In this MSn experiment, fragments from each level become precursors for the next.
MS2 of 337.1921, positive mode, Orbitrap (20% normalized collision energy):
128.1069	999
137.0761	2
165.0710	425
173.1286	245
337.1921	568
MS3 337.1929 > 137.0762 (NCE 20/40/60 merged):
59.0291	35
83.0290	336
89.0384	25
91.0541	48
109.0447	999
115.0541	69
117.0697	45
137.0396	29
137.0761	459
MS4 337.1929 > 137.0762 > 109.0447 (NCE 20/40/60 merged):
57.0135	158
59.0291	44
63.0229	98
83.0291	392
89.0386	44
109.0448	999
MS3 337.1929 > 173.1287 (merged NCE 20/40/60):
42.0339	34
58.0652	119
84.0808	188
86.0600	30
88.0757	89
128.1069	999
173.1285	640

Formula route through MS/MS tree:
C18H26FN2O3+ -(C9H16N2O3)-> C9H10F+ -(C2H4)-> C7H6F+
C18H26FN2O3+ -(C10H9FO)-> C8H17N2O2+
Adduct	[M+H]+
Formula	C18H25FN2O3
Smiles	CC(C)(C(=O)NC1CCCOc2cc(F)ccc21)N1CCOCC1
